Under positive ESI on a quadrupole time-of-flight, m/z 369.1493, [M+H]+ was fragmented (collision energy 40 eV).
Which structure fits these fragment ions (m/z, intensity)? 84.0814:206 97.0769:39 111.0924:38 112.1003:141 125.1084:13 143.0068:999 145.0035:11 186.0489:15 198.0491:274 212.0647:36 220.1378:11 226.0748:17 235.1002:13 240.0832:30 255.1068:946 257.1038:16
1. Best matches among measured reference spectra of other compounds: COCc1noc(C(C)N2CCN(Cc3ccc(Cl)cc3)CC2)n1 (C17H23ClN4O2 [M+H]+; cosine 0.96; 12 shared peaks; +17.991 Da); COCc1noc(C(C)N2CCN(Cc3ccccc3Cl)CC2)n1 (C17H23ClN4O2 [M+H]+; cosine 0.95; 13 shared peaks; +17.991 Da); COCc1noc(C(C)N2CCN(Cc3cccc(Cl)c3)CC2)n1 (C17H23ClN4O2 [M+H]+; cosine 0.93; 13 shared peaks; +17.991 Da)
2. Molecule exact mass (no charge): 368.1415
3. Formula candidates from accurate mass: C17H22ClFN4O2 (+1.3 ppm), C23H22F2S (+2.7 ppm), C14H20N6O6 (-6.5 ppm), C14H22F2N2O7 (+6.8 ppm); 97 CHNOPSFCl formulas within 10 ppm
4. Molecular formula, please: C17H22ClFN4O2
5. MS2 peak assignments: 255.1068 C13H17ClFN2+, 212.0647 C11H12ClFN+, 198.0491 C10H10ClFN+, 143.0068 C7H5ClF+, 112.1003 C6H12N2+, 111.0924 C6H11N2+, 97.0769 C5H9N2+, 84.0814 C5H10N+
6. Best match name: 1-[(2-chloro-4-fluorophenyl)methyl]-4-{1-[3-(methoxymethyl)-1,2,4-oxadiazol-5-yl]ethyl}piperazine
7. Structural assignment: COCc1noc(C(C)N2CCN(Cc3ccc(F)cc3Cl)CC2)n1
